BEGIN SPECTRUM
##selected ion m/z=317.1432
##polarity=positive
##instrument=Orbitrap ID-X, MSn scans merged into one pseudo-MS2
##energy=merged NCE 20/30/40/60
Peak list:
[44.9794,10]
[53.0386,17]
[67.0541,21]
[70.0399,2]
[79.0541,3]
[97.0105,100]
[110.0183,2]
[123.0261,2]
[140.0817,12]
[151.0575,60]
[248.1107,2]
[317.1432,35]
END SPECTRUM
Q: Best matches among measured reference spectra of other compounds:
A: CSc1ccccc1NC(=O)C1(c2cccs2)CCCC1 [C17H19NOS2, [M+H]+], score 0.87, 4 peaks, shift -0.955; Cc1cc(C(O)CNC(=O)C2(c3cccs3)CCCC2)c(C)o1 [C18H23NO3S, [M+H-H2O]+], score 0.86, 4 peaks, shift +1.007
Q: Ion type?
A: [M+H]+
Q: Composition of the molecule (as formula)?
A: C16H20N4OS
Q: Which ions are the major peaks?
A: 151.0575 C9H11S+; 97.0105 C5H5S+; 79.0541 C6H7+; 67.0541 C5H7+; 53.0386 C4H5+
Q: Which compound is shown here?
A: (3-((1H-1,2,4-triazol-1-yl)methyl)azetidin-1-yl)(1-(thiophen-2-yl)cyclopentyl)methanone
Q: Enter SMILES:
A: O=C(N1CC(Cn2cncn2)C1)C1(c2cccs2)CCCC1
